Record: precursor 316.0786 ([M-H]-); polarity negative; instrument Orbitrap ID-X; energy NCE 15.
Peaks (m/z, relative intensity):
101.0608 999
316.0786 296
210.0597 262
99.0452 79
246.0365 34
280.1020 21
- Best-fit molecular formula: C14H20ClNO3S
- Write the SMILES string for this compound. c1(Cl)ccc(CCCCNC(=O)C(O)C2(O)CCC2)s1
